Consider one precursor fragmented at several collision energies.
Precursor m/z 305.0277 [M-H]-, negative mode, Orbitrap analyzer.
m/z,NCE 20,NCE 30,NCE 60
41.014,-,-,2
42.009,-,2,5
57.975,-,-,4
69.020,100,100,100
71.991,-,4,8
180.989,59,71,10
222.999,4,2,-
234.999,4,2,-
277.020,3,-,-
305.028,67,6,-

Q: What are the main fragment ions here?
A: 69.020 CHN4-
Q: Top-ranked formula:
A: C11H10N6OS2
Q: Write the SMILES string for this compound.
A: O=C(CCn1cnnn1)Nc1nc(-c2cccs2)cs1
